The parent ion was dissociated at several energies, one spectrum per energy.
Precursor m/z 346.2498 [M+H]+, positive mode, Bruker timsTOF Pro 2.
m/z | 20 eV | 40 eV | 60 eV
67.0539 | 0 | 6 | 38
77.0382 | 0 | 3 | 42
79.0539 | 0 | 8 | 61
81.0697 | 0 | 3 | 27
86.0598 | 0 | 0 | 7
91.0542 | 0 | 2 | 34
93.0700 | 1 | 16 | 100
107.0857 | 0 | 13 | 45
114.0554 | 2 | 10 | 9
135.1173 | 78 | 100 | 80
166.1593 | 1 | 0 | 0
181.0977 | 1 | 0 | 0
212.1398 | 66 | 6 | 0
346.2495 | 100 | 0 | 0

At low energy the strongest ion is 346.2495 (C20H32N3O2+), but at high energy 93.0700 (C7H9+) outgrows it.
Q: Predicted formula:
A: C20H31N3O2
Q: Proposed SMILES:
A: CN(C(=O)CCc1nc(C(C)(C)C)no1)C1C2CC3CC(C2)CC1C3
